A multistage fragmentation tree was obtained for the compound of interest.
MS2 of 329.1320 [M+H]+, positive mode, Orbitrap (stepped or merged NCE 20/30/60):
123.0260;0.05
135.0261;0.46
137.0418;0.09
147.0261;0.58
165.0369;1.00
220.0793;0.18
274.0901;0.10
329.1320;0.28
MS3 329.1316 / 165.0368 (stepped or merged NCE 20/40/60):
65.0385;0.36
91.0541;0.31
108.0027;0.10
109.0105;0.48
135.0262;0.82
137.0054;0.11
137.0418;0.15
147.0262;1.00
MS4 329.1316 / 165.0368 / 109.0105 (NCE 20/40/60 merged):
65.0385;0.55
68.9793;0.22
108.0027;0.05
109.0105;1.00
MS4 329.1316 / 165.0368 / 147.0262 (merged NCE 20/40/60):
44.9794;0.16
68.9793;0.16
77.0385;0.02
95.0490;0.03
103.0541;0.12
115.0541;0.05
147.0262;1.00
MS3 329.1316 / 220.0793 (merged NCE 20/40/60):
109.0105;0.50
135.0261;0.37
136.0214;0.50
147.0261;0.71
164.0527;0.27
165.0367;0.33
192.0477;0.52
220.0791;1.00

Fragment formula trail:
C18H21N2O2S+, minus C9H12N2O gives C9H9OS+, minus C3H4O gives C6H5S+
C18H21N2O2S+, minus C9H12N2O gives C9H9OS+, minus H2O gives C9H7S+
C18H21N2O2S+, minus C6H7NO gives C12H14NOS+
Formula	C18H20N2O2S
Name	4-({1-[2-(ethylsulfanyl)benzoyl]azetidin-3-yl}oxy)-2-methylpyridine
Smiles	CCSc1ccccc1C(=O)N1CC(Oc2ccnc(C)c2)C1
